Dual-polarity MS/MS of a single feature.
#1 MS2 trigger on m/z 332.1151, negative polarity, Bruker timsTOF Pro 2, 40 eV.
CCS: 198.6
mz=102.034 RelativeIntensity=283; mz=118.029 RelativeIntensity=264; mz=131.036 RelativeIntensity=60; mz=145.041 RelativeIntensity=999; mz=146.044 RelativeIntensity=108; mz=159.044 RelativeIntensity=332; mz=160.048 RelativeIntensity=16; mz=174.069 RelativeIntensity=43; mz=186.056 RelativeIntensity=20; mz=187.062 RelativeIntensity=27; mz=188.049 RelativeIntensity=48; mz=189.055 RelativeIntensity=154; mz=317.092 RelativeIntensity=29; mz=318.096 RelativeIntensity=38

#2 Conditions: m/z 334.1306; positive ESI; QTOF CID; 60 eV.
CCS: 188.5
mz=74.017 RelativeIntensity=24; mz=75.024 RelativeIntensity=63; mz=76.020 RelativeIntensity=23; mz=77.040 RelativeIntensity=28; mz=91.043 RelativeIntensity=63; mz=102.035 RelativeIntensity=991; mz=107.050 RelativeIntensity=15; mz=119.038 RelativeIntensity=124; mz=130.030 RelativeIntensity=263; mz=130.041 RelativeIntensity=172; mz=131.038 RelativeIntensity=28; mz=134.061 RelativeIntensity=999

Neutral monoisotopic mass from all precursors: 333.1224 from 332.1151 as [M-H]-; 333.1233 from 334.1306 as [M+H]+.
- Formula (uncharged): C18H15N5O2
- Label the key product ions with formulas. from the [M-H]- precursor, 318.096 C17H12N5O2-, 145.041 C8H5N2O-, 118.029 C7H4NO-, 102.034 C7H4N-
- Elucidated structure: COc1ccc(-c2nc(CNC(=O)c3ccc(C#N)cc3)n[nH]2)cc1
